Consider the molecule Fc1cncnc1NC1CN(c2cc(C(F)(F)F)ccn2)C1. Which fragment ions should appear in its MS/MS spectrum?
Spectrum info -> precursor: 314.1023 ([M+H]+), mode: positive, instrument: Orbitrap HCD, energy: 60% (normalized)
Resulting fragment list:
132.0546 | 13; 132.0675 | 17; 152.0615 | 22 C7H7FN3+; 164.0311 | 35 C9H4F2N+; 175.0473 | 14 C7H6F3N2+; 181.0569 | 17 C9H7F2N2+; 200.0550 | 11; 201.0629 | 100 C9H8F3N2+
